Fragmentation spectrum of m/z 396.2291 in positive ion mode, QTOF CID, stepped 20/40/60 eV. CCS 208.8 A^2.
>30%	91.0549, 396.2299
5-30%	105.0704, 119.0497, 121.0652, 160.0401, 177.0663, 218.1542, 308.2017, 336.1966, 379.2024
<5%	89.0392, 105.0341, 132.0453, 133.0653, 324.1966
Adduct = [M+H]+
Formula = C23H29N3O3
Smiles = COc1ccc(CCC2CCN(C(=O)c3ccc(CNC(N)=O)cc3)CC2)cc1
